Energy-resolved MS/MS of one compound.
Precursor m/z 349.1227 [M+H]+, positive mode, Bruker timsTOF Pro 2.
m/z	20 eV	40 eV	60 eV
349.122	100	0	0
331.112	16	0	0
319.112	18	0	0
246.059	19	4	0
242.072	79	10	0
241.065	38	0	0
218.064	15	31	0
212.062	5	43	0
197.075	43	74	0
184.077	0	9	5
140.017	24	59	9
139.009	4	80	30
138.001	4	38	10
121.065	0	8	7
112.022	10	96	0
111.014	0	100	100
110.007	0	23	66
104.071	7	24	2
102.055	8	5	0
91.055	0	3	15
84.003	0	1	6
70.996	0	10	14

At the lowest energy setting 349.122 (C17H21N2O4S+) is the base peak; at the highest, 111.014 (C5H5NS+) is.
FRAGMENTS: 331.112 C17H19N2O3S+; 319.112 C16H19N2O3S+; 246.059 C13H12NO2S+; 242.072 C10H14N2O3S+; 241.065 C10H13N2O3S+; 218.064 C12H12NOS+; 197.075 C9H13N2OS+; 140.017 C6H6NOS+
FORMULA: C17H20N2O4S
SMILES: Cc1ccc(OCc2nc(CC(=O)NCC3COCO3)cs2)cc1
